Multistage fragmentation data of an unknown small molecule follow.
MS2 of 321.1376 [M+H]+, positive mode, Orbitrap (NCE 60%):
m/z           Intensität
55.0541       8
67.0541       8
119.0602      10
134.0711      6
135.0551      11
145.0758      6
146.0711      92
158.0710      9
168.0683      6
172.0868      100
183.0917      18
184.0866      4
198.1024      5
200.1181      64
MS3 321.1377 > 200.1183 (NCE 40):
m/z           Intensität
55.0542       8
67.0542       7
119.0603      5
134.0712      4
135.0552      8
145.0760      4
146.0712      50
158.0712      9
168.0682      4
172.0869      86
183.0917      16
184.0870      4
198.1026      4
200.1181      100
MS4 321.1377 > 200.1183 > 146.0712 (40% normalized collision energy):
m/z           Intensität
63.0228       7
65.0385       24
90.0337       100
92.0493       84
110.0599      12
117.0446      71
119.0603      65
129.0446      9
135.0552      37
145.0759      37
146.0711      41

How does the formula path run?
C15H21N4O2S+ -(C3H7NO2S)-> C12H14N3+ -(C4H6)-> C8H8N3+
- Identify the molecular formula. C15H20N4O2S
- What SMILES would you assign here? Cc1ccc(C#N)c(N2CCCC(NS(=O)(=O)C3CC3)C2)n1
